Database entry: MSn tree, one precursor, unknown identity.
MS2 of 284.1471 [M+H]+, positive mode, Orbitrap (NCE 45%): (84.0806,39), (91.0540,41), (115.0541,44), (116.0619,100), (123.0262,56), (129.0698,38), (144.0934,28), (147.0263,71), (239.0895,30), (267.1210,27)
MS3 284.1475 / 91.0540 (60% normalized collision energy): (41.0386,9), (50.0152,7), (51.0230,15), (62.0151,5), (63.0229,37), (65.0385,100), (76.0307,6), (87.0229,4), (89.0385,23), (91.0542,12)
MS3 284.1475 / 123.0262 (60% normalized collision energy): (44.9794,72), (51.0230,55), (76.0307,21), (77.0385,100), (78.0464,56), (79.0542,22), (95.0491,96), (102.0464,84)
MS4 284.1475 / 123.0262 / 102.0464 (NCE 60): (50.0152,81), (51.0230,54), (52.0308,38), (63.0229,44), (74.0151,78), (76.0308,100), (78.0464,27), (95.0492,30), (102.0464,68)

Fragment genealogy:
C18H22NS+, minus C11H15NS gives C7H7+
C18H22NS+, minus C11H15N gives C7H7S+
1. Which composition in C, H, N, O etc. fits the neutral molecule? C18H21NS
2. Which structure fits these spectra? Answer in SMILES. Cc1ccc(Sc2ccccc2C2CCNCC2)cc1
3. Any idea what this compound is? Tedatioxetine
